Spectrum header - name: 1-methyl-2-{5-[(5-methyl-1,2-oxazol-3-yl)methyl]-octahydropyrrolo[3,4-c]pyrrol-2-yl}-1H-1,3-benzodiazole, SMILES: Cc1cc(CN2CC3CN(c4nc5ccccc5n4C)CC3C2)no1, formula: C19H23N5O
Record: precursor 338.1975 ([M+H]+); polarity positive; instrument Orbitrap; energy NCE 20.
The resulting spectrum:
strong (>30%): 108.0806 [C7H10N+] 338.1973 [C19H24N5O+]
medium (5-30%): 160.0869 [C9H10N3+] 255.1605 [C15H19N4+]
weak (<5%): 191.1178 [C11H15N2O+]
